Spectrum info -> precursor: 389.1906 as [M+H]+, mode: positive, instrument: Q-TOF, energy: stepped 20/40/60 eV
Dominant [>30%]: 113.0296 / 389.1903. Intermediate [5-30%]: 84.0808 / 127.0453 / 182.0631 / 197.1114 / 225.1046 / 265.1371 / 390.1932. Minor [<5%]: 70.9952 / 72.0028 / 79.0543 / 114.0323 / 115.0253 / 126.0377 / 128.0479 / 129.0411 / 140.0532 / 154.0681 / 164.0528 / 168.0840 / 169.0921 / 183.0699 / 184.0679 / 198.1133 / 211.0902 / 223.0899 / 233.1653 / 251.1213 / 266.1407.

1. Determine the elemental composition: C21H28N2O3S
2. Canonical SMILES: COc1ccc(OC2CCN(C(=O)c3sc(C)nc3CC(C)C)CC2)cc1
